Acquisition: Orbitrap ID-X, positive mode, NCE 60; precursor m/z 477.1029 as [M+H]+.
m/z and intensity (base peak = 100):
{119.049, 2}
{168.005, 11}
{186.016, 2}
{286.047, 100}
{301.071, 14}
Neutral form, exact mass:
476.0955
Fragment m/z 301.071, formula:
C16H13O6+
Name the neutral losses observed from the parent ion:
C6H8O6 (an anhydro-hexuronic acid) to 301.071
Suggest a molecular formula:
C22H20O12
Which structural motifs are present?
carboxylic acid, phenol, alcohol, methoxy, glycoside, benzene ring
What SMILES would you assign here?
COc1c(OC2OC(C(=O)O)C(O)C(O)C2O)cc2oc(-c3ccccc3O)cc(=O)c2c1O
